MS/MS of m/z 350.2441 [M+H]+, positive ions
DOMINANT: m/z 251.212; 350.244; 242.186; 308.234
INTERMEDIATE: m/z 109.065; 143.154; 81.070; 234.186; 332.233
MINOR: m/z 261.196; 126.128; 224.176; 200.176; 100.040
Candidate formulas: C19H31N3O3 (+0.8 ppm), C14H32ClN7O (+3.3 ppm), C17H30F3N3O (+7.8 ppm); 17 CHNOPSFCl formulas within 10 ppm. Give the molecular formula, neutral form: C19H31N3O3. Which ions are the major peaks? 308.234 C17H30N3O2+, 251.212 C15H27N2O+, 242.186 C12H24N3O2+, 143.154 C8H19N2+, 109.065 C7H9O+. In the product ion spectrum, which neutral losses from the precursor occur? C2H2O (ketene) to 308.234. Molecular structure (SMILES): CC(=O)NCC(=O)NCC1CCC(CNC(=O)C2CC23CCC3)CC1. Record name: N-{[(1r,4r)-4-[(2-acetamidoacetamido)methyl]cyclohexyl]methyl}spiro[2.3]hexane-1-carboxamide. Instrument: Bruker timsTOF Pro 2. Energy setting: 20 eV. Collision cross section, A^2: 184.2.
